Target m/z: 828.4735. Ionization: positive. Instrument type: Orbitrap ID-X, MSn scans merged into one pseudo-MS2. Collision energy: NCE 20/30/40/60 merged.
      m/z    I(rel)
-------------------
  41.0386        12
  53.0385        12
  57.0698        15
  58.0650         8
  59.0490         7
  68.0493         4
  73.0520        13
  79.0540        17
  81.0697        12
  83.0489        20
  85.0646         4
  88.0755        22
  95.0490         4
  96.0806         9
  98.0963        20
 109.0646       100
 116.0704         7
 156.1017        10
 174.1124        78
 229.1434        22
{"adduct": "[M+H]+", "formula": "C42H69NO15", "precursor_ion": "C42H70NO15+", "class": "Carbohydrates and carbohydrate conjugates", "name": "josamycin", "smiles": "COC1C(OC(C)=O)CC(=O)OC(C)CC=CC=CC(O)C(C)CC(CC=O)C1OC1OC(C)C(OC2CC(C)(O)C(OC(=O)CC(C)C)C(C)O2)C(N(C)C)C1O"}
